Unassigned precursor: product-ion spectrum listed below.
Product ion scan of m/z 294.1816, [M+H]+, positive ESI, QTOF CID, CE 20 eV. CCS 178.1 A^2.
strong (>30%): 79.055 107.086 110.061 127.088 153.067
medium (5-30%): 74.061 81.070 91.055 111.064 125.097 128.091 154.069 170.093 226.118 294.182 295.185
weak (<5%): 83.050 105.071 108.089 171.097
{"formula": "C15H23N3O3", "smiles": "Cc1nc(CNC(=O)NC2CCOC(C3CC3)C2)oc1C"}
